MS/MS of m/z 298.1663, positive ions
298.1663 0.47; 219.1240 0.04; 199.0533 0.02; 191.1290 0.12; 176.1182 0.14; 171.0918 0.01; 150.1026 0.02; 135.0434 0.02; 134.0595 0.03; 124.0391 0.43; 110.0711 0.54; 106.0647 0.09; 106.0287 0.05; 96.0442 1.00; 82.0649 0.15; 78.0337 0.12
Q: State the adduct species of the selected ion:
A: [M+H]+
Q: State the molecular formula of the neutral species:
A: C16H19N5O
Q: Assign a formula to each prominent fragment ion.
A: 110.0711 C5H8N3+; 96.0442 C5H6NO+; 82.0649 C5H8N+
Q: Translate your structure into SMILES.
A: O=C(c1ccccn1)N1CCC(c2nnc3n2CCC3)CC1
Q: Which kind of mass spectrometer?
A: Orbitrap ID-X
Q: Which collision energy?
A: 45% (normalized)
